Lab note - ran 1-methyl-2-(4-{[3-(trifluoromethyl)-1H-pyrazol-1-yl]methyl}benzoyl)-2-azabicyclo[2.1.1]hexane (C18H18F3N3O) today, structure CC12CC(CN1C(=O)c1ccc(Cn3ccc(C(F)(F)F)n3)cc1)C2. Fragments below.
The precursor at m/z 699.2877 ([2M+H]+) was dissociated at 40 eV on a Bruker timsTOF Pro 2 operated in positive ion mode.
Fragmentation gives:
strong (>30%): 350.148 [C18H19F3N3O+]
medium (5-30%): 253.058 [C12H8F3N2O+]
weak (<5%): 270.084 81.070 [C6H9+] 214.123 [C14H16NO+]
